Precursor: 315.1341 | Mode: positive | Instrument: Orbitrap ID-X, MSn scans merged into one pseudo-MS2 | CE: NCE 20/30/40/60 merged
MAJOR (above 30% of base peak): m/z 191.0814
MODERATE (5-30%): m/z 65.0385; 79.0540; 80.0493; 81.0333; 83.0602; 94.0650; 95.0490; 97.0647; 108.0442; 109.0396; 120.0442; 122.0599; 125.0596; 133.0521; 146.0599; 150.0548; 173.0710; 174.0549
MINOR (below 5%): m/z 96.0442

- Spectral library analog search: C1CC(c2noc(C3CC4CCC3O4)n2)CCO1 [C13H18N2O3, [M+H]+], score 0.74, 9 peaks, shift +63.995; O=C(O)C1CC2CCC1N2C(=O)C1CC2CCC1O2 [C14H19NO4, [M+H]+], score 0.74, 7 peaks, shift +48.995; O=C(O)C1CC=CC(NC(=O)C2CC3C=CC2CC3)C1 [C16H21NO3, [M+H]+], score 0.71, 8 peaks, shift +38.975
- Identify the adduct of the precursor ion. [M+H]+
- Monoisotopic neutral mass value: 314.1267
- Which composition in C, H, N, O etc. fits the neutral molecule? C17H18N2O4
- Formula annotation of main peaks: 191.0814 C10H11N2O2+, 173.0710 C10H9N2O+, 79.0540 C6H7+
- Proposed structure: c1ccc2c(c1)OCC(Cc1noc(C3CC4CCC3O4)n1)O2
